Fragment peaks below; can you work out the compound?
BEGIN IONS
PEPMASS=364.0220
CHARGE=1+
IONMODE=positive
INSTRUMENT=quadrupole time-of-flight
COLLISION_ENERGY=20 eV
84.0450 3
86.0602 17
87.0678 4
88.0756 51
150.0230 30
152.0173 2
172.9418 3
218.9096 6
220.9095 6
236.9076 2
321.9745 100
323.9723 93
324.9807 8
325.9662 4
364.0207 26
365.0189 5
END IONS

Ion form [M+H]+; neutral M computed as 364.0220 - 1.0073 = 363.0147.
The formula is C13H18BrNO4S (+2.0 ppm, RDBE 5).
Explaining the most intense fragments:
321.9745 C10H13BrNO4S+, loss of propene (C3H6)
218.9096 C6H4BrO2S+, loss of C7H15NO2
150.0230 C4H8NO3S+, loss of C9H11BrO
88.0756 C4H10NO+, loss of C9H9BrO3S
87.0678 C4H9NO+, loss of C9H10BrO3S
86.0602 C4H8NO+, loss of C9H11BrO3S
Putative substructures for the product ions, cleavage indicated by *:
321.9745 *Oc1ccc(Br)cc1S(=O)(=O)N1CCOCC1
218.9096 *c1ccc(Br)cc1S(*)(=O)=O
150.0230 *S(=O)(=O)N1CCOCC1
88.0756 *N1CCOCC1
What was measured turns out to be CCCOc1ccc(Br)cc1S(=O)(=O)N1CCOCC1, i.e. C13H18BrNO4S.
